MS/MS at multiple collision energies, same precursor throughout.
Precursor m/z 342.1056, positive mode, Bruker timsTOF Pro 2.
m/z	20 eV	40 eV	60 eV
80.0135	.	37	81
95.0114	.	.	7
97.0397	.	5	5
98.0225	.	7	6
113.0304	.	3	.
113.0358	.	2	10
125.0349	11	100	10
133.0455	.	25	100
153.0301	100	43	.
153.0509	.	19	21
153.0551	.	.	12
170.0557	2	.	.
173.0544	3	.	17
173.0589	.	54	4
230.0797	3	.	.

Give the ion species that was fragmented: [M+H]+. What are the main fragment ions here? 153.0509 C9H7F2+; 153.0301 C6H5N2O3+; 125.0349 C5H5N2O2+. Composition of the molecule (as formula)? C15H14F3N3O3. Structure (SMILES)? CC(NC(=O)Cn1[nH]c(=O)ccc1=O)c1ccc(C(F)(F)F)cc1.
